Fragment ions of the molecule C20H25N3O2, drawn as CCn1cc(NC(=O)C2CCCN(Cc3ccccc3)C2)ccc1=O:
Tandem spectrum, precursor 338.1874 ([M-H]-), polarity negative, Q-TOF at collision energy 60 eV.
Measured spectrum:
107.0253=14(C5H3N2O-) 108.0335=51(C5H4N2O-) 109.0412=10(C5H5N2O-) 135.0205=100(C6H3N2O2-) 162.0431=7(C8H6N2O2-)
163.0517=19(C8H7N2O2-) 191.0810=6 218.0937=7(C11H12N3O2-)
CCS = 195.8
